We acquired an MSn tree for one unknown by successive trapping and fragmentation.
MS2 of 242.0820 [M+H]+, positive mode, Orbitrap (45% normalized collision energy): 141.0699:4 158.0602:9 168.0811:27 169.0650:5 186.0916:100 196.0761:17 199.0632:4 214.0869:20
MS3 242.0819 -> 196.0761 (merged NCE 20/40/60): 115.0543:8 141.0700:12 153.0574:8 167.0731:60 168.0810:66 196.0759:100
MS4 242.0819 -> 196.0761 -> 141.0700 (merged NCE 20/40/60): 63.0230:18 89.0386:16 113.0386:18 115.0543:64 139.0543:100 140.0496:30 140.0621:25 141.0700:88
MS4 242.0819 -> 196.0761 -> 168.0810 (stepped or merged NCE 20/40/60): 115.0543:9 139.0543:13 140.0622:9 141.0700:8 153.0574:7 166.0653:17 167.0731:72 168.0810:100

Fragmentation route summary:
C14H12NO3+ -(CH2O2)-> C13H10NO+ -(C2HNO)-> C11H9+
C14H12NO3+ -(CH2O2)-> C13H10NO+ -(CO)-> C12H10N+
Q: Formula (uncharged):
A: C14H11NO3
Q: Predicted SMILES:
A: CC1(C)C(=O)NC2=C1C(=O)C(=O)c1ccccc12
